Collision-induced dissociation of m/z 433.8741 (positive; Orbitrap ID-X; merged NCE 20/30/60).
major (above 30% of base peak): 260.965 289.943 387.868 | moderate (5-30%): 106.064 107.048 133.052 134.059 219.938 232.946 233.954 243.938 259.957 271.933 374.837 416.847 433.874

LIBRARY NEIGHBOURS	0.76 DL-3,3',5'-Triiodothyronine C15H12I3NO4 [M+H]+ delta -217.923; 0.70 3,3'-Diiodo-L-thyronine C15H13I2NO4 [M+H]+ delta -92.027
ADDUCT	[M+H]+
FORMULA	C9H9I2NO3
CLASS	Organic acids and derivatives / Carboxylic acids and derivatives
NP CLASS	Amino acids and Peptides; Small peptides
GROUPS	carboxylic acid, phenol, primary amine, benzene ring
NAME	3,5-Diiodo-L-tyrosine
SMILES	NC(Cc1cc(I)c(O)c(I)c1)C(=O)O
MAIN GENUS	Homo
